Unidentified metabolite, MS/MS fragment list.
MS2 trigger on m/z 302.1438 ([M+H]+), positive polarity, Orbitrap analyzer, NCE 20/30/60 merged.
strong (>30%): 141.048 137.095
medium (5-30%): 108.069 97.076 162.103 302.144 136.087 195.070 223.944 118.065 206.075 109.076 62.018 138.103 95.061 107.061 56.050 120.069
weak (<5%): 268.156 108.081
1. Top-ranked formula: C15H19N5S
2. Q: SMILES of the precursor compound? n1cc(C)nc(N(C)NC(=S)Nc2ccc(C)cc2)c1C
3. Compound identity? 2-(3,6-dimethyl-2-pyrazinyl)-2-methyl-N-(4-methylphenyl)hydrazinecarbothioamide
